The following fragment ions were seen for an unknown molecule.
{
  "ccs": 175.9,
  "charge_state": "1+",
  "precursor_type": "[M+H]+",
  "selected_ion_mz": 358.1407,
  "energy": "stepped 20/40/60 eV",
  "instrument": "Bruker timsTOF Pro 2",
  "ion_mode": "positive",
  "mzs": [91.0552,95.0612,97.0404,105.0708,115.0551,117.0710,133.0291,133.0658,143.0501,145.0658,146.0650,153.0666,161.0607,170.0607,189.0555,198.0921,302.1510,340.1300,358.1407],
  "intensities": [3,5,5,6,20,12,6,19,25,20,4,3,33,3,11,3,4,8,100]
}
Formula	C18H19N3O5
Groups	lactone; amide; benzene ring
Name	3-methyl-3-{3-[(3-methyl-1,2,4-oxadiazol-5-yl)methoxy]azetidine-1-carbonyl}-3,4-dihydro-1H-2-benzopyran-1-one
Smiles	Cc1noc(COC2CN(C(=O)C3(C)Cc4ccccc4C(=O)O3)C2)n1
